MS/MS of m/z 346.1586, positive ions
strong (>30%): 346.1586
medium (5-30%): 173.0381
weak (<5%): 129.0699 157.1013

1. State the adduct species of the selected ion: [M+H]+
2. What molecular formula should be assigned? C18H23N3O2S
3. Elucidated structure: C1N(S(=O)(=O)c2c(C)nn(C)c2C)CC12CC(c1ccccc1)C2
4. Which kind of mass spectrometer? Orbitrap ID-X
5. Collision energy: NCE 20%
